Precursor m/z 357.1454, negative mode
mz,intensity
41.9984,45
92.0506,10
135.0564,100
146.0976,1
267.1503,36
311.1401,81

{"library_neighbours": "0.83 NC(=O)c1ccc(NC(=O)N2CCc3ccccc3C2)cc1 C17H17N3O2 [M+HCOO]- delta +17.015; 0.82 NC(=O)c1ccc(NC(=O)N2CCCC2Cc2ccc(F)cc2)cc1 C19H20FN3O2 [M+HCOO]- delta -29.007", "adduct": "[M+HCOO]-", "candidate_formulas": "C16H22F2N2S (+0.1 ppm), C18H20N2O3 (-0.6 ppm), C12H21N6O2P (+2.7 ppm); 18 CHNOPSFCl formulas within 5 ppm", "formula": "C18H20N2O3", "diagnostic_ions": "41.9984 = cyanate", "smiles": "Cc1ncc(C(=O)O)cc1C(=O)NCc1ccc(C(C)C)cc1", "instrument": "Orbitrap ID-X, MSn scans merged into one pseudo-MS2", "collision_energy": "NCE 15/20/40/60 merged"}
